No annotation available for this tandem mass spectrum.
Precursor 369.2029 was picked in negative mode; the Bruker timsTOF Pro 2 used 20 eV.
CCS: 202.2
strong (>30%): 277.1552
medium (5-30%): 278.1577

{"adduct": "[M+HCOO]-", "neutral_mass": "324.2049", "precursor_ion": "C18H29N2O6-", "fragments": "277.1552 C15H21N2O3-", "formula": "C17H28N2O4", "rdbe": "5", "smiles": "CCOC(=O)CC(C)(C)CC(=O)NC1CCC(=O)NC1C1CC1"}
